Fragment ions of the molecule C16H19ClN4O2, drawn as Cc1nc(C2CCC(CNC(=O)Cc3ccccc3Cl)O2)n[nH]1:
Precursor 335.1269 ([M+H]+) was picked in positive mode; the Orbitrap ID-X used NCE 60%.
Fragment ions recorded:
148.0870	100	C8H10N3+
125.0152	74	C7H6Cl+
122.0712	30	C6H8N3+
166.0977	17	C8H12N3O+
80.0493	16	C5H6N+
112.0504	12	C4H6N3O+
84.0554	11	C3H6N3+
107.0603	11	C6H7N2+
